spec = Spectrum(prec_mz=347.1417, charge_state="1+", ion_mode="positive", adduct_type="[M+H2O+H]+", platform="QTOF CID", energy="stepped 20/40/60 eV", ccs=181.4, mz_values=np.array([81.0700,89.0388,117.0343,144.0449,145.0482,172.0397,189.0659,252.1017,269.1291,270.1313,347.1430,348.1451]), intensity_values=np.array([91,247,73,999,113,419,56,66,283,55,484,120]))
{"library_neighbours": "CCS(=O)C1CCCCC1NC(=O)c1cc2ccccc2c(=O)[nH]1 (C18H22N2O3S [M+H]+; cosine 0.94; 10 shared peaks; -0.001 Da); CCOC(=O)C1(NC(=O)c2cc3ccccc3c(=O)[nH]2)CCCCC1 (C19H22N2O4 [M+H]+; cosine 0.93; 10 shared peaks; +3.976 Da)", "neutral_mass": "328.1223", "formula": "C18H17FN2O3", "fragments": "189.0659 C10H9N2O2+, 172.0397 C10H6NO2+, 144.0449 C9H6NO+, 89.0388 C7H5+, 81.0700 C6H9+", "smiles": "O=C1NCCN(C(=O)c2cccc(CO)c2)C1c1ccccc1F"}
